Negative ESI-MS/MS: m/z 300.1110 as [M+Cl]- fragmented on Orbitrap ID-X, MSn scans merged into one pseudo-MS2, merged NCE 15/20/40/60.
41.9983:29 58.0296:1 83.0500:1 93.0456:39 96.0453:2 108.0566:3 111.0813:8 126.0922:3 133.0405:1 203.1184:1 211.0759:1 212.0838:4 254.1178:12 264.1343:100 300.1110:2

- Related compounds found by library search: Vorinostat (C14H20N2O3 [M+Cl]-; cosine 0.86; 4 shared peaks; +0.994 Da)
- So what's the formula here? C13H19N3O3
- Functional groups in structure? amide, pyridine
- Propose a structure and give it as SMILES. O=C(CCCCCCC(=O)Nc1cccnc1)NO
- Assigned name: pyroxamide
